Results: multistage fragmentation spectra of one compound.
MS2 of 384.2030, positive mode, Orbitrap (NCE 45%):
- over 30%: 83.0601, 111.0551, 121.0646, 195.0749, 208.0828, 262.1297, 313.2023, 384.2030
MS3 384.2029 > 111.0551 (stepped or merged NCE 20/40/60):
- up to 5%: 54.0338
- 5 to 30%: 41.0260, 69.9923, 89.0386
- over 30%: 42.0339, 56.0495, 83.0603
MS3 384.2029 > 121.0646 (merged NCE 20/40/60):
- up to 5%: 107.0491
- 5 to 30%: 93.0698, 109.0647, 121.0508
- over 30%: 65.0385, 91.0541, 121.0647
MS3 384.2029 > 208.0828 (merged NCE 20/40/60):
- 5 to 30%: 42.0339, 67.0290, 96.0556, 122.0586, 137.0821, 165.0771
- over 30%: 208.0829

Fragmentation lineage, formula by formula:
C20H26N5O3+ -(C12H17N5O2)-> C8H9O+
C20H26N5O3+ -(C12H16O)-> C8H10N5O2+
Q: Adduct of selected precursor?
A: [M+H]+
Q: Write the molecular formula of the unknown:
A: C20H25N5O3
Q: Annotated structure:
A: COc1ccccc1CC1CCN(c2nc3c(c(=O)[nH]c(=O)n3C)n2C)CC1
